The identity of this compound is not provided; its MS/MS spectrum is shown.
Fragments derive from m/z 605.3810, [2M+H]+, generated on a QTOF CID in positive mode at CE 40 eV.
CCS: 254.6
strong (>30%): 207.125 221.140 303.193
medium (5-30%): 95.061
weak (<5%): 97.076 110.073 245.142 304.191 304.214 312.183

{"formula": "C15H22N6O", "rdbe": "8", "smiles": "COC1CC(c2nc(C3CC3)n[nH]2)N(Cc2cncn2C)C1"}
